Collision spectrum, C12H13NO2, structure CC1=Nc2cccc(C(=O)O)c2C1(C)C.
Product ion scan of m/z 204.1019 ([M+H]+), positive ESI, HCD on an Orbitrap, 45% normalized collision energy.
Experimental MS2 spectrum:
145.0887 (100), 143.0730 (77), 189.0786 (76), 188.0708 (56), 174.0553 (51), 144.0810 (32), 158.0965 (26), 160.1122 (18)
